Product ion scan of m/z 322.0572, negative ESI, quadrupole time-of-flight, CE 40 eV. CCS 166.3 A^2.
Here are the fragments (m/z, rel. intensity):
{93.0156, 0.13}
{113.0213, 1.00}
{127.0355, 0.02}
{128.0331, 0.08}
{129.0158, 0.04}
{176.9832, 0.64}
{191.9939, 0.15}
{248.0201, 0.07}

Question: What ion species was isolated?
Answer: [M-H]-
Question: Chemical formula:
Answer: C12H15F2NO5S
Question: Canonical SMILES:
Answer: CCOC(=O)C(C)(O)CNS(=O)(=O)c1cc(F)cc(F)c1
